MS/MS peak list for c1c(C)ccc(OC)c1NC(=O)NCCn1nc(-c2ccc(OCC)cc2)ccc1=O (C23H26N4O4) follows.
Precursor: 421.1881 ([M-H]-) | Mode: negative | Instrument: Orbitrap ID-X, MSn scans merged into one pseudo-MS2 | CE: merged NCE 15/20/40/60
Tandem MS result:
Mass  Abund  Ion
41.998  0.245  CNO-
44.998  0.733
116.027  0.416  C8H4O-
117.035  0.633  C8H5O-
158.037  0.329
186.043  1.000  C10H6N2O2-
215.082  0.589  C12H11N2O2-
